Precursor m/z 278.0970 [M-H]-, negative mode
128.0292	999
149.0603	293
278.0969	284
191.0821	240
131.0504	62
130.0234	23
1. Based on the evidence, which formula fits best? C13H17N3O2S
2. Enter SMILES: n1c(CC)nsc1NC(CO)Cc1ccc(O)cc1
3. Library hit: 4-[(2S)-2-[(3-ethyl-1,2,4-thiadiazol-5-yl)amino]-3-hydroxypropyl]phenol
4. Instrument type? Bruker timsTOF Pro 2
5. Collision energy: 20 eV
6. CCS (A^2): 167.4
